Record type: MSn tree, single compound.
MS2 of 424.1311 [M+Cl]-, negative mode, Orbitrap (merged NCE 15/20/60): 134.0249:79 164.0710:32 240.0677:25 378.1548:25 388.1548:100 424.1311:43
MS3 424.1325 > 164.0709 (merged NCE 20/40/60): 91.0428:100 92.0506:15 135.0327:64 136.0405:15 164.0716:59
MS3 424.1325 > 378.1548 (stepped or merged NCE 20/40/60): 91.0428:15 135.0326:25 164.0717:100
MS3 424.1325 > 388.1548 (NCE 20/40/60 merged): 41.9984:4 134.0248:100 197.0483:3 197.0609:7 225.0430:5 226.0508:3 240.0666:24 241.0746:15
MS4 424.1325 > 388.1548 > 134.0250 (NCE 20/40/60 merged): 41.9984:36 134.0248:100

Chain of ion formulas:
C24H23ClNO4- -(ClH)-> C24H22NO4- -(C17H18O2)-> C7H4NO2-
- What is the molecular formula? C24H23NO4
- What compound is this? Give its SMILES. CCC(Oc1cccc(NC(=O)c2cccc(OC)c2)c1)C(=O)c1ccccc1
